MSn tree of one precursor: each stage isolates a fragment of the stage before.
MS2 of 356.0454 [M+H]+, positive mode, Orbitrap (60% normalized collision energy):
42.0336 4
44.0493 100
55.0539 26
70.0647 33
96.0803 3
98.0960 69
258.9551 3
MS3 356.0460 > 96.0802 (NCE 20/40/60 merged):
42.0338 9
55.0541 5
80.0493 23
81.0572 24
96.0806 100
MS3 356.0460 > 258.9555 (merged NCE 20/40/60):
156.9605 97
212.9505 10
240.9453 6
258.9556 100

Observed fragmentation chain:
C16H16Cl2NO4+ -(C10H6Cl2O4)-> C6H10N+
C16H16Cl2NO4+ -(C6H11N)-> C10H5Cl2O4+
1. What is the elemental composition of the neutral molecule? C16H15Cl2NO4
2. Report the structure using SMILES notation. CN1CCC(OC(=O)c2cc3cc(Cl)cc(Cl)c3oc2=O)CC1
